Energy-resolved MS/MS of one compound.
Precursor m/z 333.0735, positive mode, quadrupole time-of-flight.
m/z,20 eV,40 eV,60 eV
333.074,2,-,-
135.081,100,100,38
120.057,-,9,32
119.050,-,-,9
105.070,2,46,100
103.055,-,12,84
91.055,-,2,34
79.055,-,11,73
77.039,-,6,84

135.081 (C9H11O+) dominates at low energy and 105.070 (C8H9+) at high energy.
- Ion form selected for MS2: [M+H]+
- From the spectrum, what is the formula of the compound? C16H16N2O2S2
- Compound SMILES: n1c(SCCc2ccc(OC)cc2)n(C)c(=O)c2sccc12
